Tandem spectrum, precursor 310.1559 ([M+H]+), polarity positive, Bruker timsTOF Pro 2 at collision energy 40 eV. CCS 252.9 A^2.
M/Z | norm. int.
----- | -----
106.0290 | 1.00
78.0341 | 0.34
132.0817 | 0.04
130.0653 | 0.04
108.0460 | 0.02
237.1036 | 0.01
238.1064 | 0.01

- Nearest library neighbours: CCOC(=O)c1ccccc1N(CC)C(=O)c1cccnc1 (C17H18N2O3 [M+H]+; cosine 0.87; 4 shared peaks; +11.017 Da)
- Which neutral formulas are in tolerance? C15H20FN3O3 (-0.8 ppm), C18H19N3O2 (+2.9 ppm), C8H17F2N9O2 (+4.2 ppm); 26 CHNOPSFCl formulas within 10 ppm
- What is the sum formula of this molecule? C18H19N3O2
- Can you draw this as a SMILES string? CCNC(=O)C1Cc2ccccc2CN1C(=O)c1cccnc1
